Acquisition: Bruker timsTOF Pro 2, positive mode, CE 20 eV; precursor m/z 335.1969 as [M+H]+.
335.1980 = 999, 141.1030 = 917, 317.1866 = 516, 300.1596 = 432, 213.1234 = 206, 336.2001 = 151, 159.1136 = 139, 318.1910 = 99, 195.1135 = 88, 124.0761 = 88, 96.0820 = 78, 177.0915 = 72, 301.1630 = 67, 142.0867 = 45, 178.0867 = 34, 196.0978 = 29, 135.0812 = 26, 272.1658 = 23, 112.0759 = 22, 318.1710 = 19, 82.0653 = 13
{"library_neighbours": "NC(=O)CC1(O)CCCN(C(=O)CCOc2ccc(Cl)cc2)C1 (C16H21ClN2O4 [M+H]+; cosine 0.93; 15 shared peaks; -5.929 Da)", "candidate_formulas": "C11H26N8O2S (-1.0 ppm), C18H26N2O4 (+1.1 ppm), C16H25F3N2O2 (+8.4 ppm); 28 CHNOPSFCl formulas within 10 ppm", "formula": "C18H26N2O4", "neutral_losses": "H2O (water) to 317.1866", "groups": "amide, alcohol, benzene ring, piperidine", "name": "2-{1-[3-(2,6-dimethylphenoxy)propanoyl]-3-hydroxypiperidin-3-yl}acetamide", "smiles": "c1ccc(C)c(OCCC(=O)N2CCCC(O)(CC(N)=O)C2)c1C"}
